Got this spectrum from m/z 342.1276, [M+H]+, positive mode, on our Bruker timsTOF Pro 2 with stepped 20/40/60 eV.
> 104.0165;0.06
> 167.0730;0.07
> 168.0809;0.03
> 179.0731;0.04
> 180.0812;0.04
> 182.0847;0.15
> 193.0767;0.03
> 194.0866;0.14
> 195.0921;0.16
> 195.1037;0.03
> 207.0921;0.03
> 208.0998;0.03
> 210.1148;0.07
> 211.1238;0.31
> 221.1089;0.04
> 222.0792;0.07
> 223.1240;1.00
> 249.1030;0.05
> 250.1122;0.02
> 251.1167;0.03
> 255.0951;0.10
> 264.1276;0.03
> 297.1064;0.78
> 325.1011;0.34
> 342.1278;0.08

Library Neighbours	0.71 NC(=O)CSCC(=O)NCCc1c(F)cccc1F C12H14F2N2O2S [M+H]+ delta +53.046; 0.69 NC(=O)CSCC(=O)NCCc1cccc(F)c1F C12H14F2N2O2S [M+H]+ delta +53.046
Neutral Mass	341.1198
Formula	C18H19N3O2S
Precursor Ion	C18H20N3O2S+
Smiles	CCn1c2ccccc2c2cc(NC(=O)CSCC(N)=O)ccc21
Name	2-({[(9-ethyl-9H-carbazol-3-yl)carbamoyl]methyl}sulfanyl)acetamide
